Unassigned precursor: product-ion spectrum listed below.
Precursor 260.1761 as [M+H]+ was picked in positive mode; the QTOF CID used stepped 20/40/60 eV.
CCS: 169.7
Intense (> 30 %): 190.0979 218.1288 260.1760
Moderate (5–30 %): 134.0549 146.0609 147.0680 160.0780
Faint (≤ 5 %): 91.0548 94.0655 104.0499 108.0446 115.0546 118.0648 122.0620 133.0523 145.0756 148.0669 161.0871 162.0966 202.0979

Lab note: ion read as [M+H]+, so M = 260.1761 - 1.0073 = 259.1688 Da.
How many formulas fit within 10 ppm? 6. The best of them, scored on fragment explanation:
C15H21N3O +1.4 ppm, 91%
C10H21F4N3 +6.4 ppm, 69%
C8H18FN9 +7.3 ppm, 73%
C15H21N3O was retained as the molecular formula: +1.4 ppm, RDBE 7, best fragment agreement.
Peak-by-peak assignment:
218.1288 C12H16N3O+, loss of propene (C3H6)
202.0979 C11H12N3O+, loss of C4H10
190.0979 C10H12N3O+, loss of C5H10
122.0620 C7H8NO+, loss of C8H14N2
Parts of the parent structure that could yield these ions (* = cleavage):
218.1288 *Oc1cncc(-c2c(C)nn(CC)c2C)c1
190.0979 *Oc1cncc(-c2c(C)nn(*)c2C)c1
122.0620 *CCOc1cncc(*)c1
This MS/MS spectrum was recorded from n1cc(OCCC)cc(-c2c(C)nn(CC)c2C)c1, which has the formula C15H21N3O.
Alternative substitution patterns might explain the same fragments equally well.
